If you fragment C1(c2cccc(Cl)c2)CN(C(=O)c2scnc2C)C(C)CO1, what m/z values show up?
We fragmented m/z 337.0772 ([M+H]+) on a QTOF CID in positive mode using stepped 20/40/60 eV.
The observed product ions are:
70.9951;0.082
84.0443;0.068 [C4H6NO+]
98.0063;0.086 [C4H4NS+]
100.0218;0.068 [C4H6NS+]
126.0013;0.431 [C5H4NOS+]
145.0527;0.040
154.0423;0.051 [C8H9ClN+]
162.0112;0.215 [C9H5ClN+]
180.0220;0.043 [C9H7ClNO+]
337.0780;1.000 [C16H18ClN2O2S+]
